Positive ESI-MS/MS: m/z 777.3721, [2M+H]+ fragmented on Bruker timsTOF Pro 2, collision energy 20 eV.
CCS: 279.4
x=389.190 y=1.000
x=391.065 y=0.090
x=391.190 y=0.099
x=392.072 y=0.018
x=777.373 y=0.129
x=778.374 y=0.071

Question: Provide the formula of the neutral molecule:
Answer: C21H28N2O3S
